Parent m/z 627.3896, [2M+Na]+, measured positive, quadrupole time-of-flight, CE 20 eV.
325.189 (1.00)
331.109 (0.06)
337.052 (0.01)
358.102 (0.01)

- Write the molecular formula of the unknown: C18H26N2O2
- Annotated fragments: 325.189 C18H26N2NaO2+
